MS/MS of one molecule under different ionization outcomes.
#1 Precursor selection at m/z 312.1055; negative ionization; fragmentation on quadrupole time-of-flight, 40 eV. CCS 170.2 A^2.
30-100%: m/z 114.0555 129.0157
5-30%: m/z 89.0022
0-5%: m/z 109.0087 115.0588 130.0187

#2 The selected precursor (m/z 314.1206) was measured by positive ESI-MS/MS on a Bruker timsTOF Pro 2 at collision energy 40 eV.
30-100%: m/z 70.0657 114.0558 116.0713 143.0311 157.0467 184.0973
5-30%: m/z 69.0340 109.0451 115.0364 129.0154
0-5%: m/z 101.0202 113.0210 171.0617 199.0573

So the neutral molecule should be 313.1128 from 312.1055 as [M-H]-; 313.1133 from 314.1206 as [M+H]+.
Formula: C15H17F2NO4
Fragments: from the [M+H]+ precursor, 184.0973 C9H14NO3+, 143.0311 C7H5F2O+, 116.0713 C5H10NO2+, 114.0558 C5H8NO2+, 70.0657 C4H8N+
Smiles: O=C(O)C1CCCN1C(=O)CCCOc1ccc(F)cc1F
